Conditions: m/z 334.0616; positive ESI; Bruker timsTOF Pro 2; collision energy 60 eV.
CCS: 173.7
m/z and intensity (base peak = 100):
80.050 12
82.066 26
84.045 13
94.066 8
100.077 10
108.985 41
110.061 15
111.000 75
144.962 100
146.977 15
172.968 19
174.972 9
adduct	[M+H]+
neutral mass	333.0535
precursor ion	C14H18Cl2NO4+
formula	C14H17Cl2NO4
rdbe	6
groups	amide; alcohol; methoxy; benzene ring; pyrrolidine; aryl chloride
smiles	COC1CC(CO)N(C(=O)COc2cc(Cl)ccc2Cl)C1
name	2-(2,5-dichlorophenoxy)-1-[(2S,4R)-2-(hydroxymethyl)-4-methoxypyrrolidin-1-yl]ethan-1-one
